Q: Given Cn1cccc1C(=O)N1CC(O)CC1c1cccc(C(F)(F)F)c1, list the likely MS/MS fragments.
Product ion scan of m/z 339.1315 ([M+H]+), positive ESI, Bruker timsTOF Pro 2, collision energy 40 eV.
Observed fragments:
 Product m/z      rel_int          ion
     80.0497            7       C5H6N+
     86.0239            4     C3H4NO2+
    108.0448          100      C6H6NO+
    133.0454            3
    153.0515            9      C9H7F2+
    173.0579            7      C9H8F3+
    177.0516           11     C11H7F2+
Ion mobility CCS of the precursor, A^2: 172.0
